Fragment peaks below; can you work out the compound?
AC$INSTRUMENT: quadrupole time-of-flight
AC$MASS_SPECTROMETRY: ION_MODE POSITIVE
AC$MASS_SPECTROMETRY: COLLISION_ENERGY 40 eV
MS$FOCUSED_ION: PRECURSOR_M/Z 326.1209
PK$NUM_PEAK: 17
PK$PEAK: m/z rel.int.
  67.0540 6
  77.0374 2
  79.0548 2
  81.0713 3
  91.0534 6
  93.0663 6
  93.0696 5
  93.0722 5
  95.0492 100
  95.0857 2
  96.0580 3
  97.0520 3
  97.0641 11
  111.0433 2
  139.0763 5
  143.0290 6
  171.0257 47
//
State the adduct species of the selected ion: [M+H-H2O]+. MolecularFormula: C16H19F2NO5. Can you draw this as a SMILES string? COc1ccc(F)c(C(=O)NCC(C(=O)O)C2CCOCC2)c1F. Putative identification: 3-[(2,6-difluoro-3-methoxyphenyl)formamido]-2-(oxan-4-yl)propanoic acid.
